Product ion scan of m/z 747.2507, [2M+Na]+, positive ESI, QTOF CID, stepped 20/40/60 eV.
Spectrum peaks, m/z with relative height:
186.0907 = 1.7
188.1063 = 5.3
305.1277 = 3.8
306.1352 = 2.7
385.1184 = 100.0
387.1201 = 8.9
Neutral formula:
C18H22N2O4S
SMILES:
c1cc(C)cc(CN(C)C(=O)c2ccccc2NS(C)(=O)=O)c1OC
